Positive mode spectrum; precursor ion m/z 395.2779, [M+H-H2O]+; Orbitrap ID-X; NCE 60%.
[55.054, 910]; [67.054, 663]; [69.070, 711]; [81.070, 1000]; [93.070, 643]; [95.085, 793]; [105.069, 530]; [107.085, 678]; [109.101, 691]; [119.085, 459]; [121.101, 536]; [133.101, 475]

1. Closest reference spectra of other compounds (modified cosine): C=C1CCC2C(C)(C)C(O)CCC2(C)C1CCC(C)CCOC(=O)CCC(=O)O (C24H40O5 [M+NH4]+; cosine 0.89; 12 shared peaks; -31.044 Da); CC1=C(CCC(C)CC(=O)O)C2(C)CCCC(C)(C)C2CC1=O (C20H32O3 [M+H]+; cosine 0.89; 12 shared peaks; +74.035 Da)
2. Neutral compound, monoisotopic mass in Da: 412.2825
3. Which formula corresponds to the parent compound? C23H40O6
4. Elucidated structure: CC(=CC(C)CC(CO)CC(C)CC(C)C(C)O)C=C(CC(C)C(=O)O)C(=O)O
